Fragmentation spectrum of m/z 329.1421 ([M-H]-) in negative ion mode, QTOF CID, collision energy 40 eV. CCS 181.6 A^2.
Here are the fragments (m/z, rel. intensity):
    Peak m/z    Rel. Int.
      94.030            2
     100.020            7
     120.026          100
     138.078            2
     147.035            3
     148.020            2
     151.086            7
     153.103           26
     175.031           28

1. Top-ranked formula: C17H19FN4O2
2. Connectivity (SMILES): CN1CC2C(CCCN2C(=O)NCc2ccc(C#N)c(F)c2)C1=O
